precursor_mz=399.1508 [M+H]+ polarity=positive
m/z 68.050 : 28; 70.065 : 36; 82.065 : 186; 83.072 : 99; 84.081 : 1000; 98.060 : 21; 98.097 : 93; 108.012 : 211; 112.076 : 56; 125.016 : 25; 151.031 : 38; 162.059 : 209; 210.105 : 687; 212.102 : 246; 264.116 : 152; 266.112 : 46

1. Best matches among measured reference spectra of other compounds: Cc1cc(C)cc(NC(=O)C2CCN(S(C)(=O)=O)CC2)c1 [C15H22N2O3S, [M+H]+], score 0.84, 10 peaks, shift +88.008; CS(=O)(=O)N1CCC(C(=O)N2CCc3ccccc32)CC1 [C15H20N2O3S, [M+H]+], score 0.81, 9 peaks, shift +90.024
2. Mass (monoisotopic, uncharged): 398.1431
3. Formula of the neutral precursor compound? C19H27ClN2O3S
4. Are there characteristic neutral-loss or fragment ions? 84.081 = tetrahydropyridinium (piperidine type)
5. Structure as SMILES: CC1(c2cccc(Cl)c2)CCN(C(=O)C2CCN(S(C)(=O)=O)CC2)CC1
6. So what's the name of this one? 4-(3-chlorophenyl)-1-(1-methanesulfonylpiperidine-4-carbonyl)-4-methylpiperidine
7. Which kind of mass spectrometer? Bruker timsTOF Pro 2
8. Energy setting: 60 eV
9. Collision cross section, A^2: 195.2
